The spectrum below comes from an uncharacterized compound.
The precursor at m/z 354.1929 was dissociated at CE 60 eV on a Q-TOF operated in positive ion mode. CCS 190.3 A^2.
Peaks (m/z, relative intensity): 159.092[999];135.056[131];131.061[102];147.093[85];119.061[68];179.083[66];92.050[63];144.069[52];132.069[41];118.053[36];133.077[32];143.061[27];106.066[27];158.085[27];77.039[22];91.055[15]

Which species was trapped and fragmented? [M+H]+
From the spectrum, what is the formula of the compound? C19H23N5O2
Compound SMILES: CC1Cc2c(C(=O)NCCc3nc4ccccc4n3C)n[nH]c2C(C)O1
